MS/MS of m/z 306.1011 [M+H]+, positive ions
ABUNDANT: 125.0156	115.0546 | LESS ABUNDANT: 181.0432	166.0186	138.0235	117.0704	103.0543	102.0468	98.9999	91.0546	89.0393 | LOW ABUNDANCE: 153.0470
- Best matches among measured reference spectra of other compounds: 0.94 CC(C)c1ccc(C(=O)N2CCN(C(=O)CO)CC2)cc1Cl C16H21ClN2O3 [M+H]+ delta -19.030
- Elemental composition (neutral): C15H16ClN3O2
- Parent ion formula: C15H17ClN3O2+
- Top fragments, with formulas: 125.0156 C7H6Cl+; 115.0546 C9H7+; 91.0546 C7H7+
- 2D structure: Cc1cc(NC(=O)c2ccc(C(C)C)c(Cl)c2)nc(=O)[nH]1
- Instrument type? Bruker timsTOF Pro 2
- CE: 60 eV
- CCS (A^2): 178.1
